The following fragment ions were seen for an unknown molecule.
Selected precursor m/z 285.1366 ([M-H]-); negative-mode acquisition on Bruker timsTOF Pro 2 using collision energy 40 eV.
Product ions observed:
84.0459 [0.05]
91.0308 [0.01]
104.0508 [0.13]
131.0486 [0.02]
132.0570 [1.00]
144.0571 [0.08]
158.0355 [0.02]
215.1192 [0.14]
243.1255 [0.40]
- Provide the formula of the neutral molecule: C15H18N4O2
- Assigned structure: CC(=O)N1CCCC(C(=O)Nc2ccc3c[nH]nc3c2)C1
